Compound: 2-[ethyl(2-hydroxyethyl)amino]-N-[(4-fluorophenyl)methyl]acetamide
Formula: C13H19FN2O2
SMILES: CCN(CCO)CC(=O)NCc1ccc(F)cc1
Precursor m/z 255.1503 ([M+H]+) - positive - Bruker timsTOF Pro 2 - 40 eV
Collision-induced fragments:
Major: [102.0914 [C5H12NO+]]
Moderate: [109.0448 [C7H6F+]]
Minor: [74.0599 [C3H8NO+]]
Ion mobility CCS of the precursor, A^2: 161.0
